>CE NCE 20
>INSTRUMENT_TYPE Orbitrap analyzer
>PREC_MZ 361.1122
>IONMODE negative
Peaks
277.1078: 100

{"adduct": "[M+Cl]-", "neutral_mass": "326.1431", "candidate_formulas": "C9H17F3N8O2 (+0.4 ppm), C19H19FN2O2 (-0.8 ppm), C22H18N2O (+2.7 ppm); 23 CHNOPSFCl formulas within 5 ppm", "formula": "C19H19FN2O2", "rdbe": "11"}
